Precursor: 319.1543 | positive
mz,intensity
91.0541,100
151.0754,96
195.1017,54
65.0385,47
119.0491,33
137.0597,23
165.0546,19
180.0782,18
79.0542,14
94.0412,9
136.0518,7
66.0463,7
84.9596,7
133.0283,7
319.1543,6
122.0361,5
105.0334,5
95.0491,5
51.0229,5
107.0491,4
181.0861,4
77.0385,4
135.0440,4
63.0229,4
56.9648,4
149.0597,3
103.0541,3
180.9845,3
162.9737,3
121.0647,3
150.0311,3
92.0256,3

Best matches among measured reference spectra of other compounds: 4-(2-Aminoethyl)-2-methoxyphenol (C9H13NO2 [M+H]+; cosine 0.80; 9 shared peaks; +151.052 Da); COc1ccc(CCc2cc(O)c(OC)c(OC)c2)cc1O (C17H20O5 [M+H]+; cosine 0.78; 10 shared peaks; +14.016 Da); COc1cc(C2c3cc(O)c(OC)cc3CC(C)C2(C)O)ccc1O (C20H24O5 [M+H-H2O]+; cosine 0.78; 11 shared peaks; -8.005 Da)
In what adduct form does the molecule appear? [M+H]+
So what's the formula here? C18H22O5
Q: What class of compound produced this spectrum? Phenylpropanoids and polyketides > Stilbenes
Biosynthetic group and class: Shikimates and Phenylpropanoids > Stilbenoids > Monomeric stilbenes
Substructures: phenol; methoxy; benzene ring
Deduced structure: COc1ccc(CCc2cc(OC)c(OC)c(OC)c2)cc1O
Compound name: Erianin
Which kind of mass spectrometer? Orbitrap ID-X, MSn scans merged into one pseudo-MS2
CE: stepped or merged NCE 20/30/40/60
